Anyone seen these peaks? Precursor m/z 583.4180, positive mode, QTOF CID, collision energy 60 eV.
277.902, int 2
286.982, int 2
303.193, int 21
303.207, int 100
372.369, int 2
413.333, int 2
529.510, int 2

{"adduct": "[2M+Na]+", "formula": "C16H28N2O2"}
